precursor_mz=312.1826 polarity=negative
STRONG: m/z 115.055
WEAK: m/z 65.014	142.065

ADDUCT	[M-H]-
FORMULA	C17H23N5O
FRAGMENTS	142.065 C10H8N-, 115.055 C9H7-, 65.014 C3HN2-
SMILES	CCn1nncc1C(=O)NCC1(N(C)C)Cc2ccccc2C1
INSTRUMENT	Bruker timsTOF Pro 2
COLLISION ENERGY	60 eV
CCS	179.0
